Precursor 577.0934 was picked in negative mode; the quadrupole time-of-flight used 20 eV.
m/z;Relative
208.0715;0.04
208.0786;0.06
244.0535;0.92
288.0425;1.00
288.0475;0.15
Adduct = [2M-H]-
Formula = C15H12ClNO3
Precursor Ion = C30H23Cl2N2O6-
Fragments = 288.0425 C15H11ClNO3-; 244.0535 C14H11ClNO-; 208.0786 C14H10NO-
Smiles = c1(CC(=O)O)cccc(NC(=O)c2ccccc2Cl)c1
